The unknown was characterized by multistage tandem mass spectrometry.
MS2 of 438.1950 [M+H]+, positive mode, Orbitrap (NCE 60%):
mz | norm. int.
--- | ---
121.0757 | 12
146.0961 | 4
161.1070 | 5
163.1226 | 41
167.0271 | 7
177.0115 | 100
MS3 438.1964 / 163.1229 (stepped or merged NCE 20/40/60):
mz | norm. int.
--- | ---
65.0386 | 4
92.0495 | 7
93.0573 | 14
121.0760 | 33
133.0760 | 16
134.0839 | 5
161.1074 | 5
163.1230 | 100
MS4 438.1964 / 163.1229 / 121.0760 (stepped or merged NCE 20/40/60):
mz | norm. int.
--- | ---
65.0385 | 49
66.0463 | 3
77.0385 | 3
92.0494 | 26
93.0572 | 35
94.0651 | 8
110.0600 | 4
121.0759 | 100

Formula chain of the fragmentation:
C23H28N5O2S+, minus C13H13N3O2S gives C10H15N2+, minus C3H6 gives C7H9N2+
{"formula": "C23H27N5O2S", "smiles": "CCCC(NC(=O)c1cnc2snc(C)c2c1)C(=O)Nc1cccc(N2CCCC2)c1"}
